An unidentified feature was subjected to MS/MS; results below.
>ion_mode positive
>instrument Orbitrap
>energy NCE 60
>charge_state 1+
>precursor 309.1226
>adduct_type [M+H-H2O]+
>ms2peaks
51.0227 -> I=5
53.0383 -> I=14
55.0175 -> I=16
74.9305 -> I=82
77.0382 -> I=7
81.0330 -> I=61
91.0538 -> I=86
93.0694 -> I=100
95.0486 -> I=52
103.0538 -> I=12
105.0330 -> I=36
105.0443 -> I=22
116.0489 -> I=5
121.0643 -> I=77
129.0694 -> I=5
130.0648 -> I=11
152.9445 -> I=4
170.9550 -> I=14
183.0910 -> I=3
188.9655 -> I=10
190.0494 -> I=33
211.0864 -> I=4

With [M+H-H2O]+ as the ion type, we get M = 309.1226 + 17.0033 = 326.1259.
28 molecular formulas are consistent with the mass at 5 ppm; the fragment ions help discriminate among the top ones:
C13H19ClN6O2 +0.3 ppm, 78%
C12H19N6O3P +0.8 ppm, 78%
C18H18N2O4 -2.4 ppm, 83%
C9H20FN6O4P -2.7 ppm, 83%
C11H18N8O2S -4.5 ppm, 82%
Coverage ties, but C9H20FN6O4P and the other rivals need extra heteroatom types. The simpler C18H18N2O4 is right (-2.4 ppm; RDBE 11).
Fragment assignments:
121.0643 C8H9O+, loss of C10H8N2O2
105.0330 C7H5O+, loss of C11H12N2O2
103.0538 C8H7+, loss of C10H10N2O3
95.0486 C6H7O+, loss of C12H10N2O2
93.0694 C7H9+, loss of C11H8N2O3
91.0538 C7H7+, loss of C11H10N2O3
81.0330 C5H5O+, loss of C13H12N2O2
55.0175 C3H3O+, loss of C15H14N2O2
53.0383 C4H5+, loss of C14H12N2O3
Fragment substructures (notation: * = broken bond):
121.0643 *CC(*)(C)Cc1ccco1
105.0330 *C(*)(C)Cc1ccco1
81.0330 *Cc1ccco1
Structure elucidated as CC(O)(CNC(=O)c1cc(-c2ccccc2)on1)Cc1ccco1; its formula is C18H18N2O4.
